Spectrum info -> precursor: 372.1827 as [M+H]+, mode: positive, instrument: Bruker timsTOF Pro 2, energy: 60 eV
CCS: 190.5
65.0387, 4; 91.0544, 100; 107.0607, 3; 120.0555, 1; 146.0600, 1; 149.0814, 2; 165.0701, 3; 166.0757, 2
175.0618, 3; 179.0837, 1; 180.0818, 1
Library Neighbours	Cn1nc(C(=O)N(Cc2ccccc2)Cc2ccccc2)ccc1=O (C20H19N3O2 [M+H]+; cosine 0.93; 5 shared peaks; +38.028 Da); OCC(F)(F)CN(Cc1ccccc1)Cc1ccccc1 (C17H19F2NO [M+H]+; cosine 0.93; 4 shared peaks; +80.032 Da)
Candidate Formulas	C10H24F2N9O2P (-1.2 ppm), C22H21N5O (+2.2 ppm), C17H21F4N5 (+5.7 ppm); 54 CHNOPSFCl formulas within 10 ppm
Formula	C22H21N5O
Fragments	175.0618 C8H7N4O+, 91.0544 C7H7+
Diagnostic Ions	91.0544 = benzyl/tropylium
Groups	amide; benzene ring; pyrimidine
Smiles	Cc1cccc(N(Cc2ccccc2)C(=O)c2nc3nc(C)cc(C)n3n2)c1
